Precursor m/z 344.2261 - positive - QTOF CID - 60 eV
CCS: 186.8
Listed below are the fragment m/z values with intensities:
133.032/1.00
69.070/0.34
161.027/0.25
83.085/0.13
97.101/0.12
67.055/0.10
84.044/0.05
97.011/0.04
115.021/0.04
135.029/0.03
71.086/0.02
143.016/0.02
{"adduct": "[M+H]+", "neutral_mass": "343.2181", "formula": "C18H33NO3S", "rdbe": "3", "name": "N-(1-cyclohexyl-3,3-dimethylbutan-2-yl)-2-(1,1-dioxo-1lambda6-thiolan-3-yl)acetamide", "smiles": "C1CCC(CC(NC(=O)CC2CCS(=O)(=O)C2)C(C)(C)C)CC1"}
